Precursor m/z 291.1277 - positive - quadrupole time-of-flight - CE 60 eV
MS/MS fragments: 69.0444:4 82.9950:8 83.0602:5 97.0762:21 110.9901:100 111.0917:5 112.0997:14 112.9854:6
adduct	[M+H]+
formula	C14H18N4OS
smiles	CCN1CCN(C(=O)c2cccs2)CC1c1ncc[nH]1
